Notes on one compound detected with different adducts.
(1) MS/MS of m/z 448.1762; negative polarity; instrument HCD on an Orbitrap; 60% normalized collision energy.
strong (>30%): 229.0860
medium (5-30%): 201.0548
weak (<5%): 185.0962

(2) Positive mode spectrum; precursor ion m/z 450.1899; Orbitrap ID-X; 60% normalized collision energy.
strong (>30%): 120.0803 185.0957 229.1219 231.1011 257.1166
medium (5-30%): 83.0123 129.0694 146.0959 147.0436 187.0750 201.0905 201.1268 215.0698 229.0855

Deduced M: 449.1835 from 448.1762 as [M-H]-; 449.1826 from 450.1899 as [M+H]+.
FORMULA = C26H27NO6
FRAGMENTS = from the [M+H]+ precursor, 257.1166 C16H17O3+, 231.1011 C14H15O3+, 229.1219 C15H17O2+, 185.0957 C13H13O+, 120.0803 C8H10N+
CLASS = Carboxylic acids and derivatives / Amino acids, peptides, and analogues
SMILES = Cc1c(OC(C)C(=O)NC(Cc2ccccc2)C(=O)O)ccc2c3c(c(=O)oc12)CCCC3
